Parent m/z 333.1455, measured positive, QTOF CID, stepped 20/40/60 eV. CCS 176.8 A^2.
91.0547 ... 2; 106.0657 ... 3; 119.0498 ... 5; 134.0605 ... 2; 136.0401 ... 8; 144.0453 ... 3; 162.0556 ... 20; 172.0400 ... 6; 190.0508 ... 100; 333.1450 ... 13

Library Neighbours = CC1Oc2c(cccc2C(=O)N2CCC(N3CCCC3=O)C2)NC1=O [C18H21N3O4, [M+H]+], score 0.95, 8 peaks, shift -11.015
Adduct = [M+H]+
Formula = C17H20N2O5
Fragments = 190.0508 C10H8NO3+, 172.0400 C10H6NO2+, 162.0556 C9H8NO2+, 136.0401 C7H6NO2+, 119.0498 C8H7O+
Smiles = CC1Oc2c(cccc2C(=O)N2CC(C(=O)O)CCC2C)NC1=O
